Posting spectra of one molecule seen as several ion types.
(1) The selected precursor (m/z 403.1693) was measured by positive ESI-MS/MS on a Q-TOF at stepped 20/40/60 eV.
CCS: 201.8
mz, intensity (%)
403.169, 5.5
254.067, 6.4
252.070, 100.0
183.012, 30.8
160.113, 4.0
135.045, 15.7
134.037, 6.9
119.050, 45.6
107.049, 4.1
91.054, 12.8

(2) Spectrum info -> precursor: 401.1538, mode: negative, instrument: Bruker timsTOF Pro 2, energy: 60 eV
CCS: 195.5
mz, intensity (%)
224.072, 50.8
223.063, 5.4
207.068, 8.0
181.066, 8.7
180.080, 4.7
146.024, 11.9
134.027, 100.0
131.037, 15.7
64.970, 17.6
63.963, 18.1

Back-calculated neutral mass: 402.1620 from 403.1693 as [M+H]+, 402.1611 from 401.1538 as [M-H]-.
Q: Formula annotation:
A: C21H26N2O4S
Q: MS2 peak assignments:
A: from the [M-H]- precursor, 224.072 C14H10NO2-, 146.024 C8H4NO2-, 134.027 C4H8NO2S-, 64.970 HO2S-, 63.963 O2S-
Q: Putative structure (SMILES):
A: O=S(=O)(c1ccc(C)c(C(=O)Nc2ccccc2OCCC)c1)N1CCCC1
